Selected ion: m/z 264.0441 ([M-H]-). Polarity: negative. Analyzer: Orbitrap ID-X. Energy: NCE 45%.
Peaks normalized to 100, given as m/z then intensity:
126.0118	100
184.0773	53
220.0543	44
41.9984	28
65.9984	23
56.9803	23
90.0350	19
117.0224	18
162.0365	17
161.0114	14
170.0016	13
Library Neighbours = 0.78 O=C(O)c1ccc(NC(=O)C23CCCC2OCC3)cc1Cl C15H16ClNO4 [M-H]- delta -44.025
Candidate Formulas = C6H12ClN7OS (+0.5 ppm), C9H13FNO5P (-0.6 ppm), C6H11F4N3O2S (+2.1 ppm), C13H12ClNO3 (+3.0 ppm); 18 CHNOPSFCl formulas within 5 ppm
Formula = C13H12ClNO3
Fragments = 220.0543 C12H11ClNO-; 184.0773 C12H10NO-; 170.0016 C7H5ClNO2-; 126.0118 C6H5ClN-; 117.0224 C7H3NO-; 90.0350 C6H4N-; 41.9984 CNO-
Diagnostic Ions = 41.9984 = cyanate
Smiles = O=C(O)c1ccc(NC(=O)C2CC=CC2)cc1Cl
